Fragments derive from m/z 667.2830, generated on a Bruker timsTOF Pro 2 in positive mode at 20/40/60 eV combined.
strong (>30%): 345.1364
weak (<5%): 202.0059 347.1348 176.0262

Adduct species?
[2M+Na]+
Calc. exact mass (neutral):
322.1463
What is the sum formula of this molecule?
C15H22N4O2S
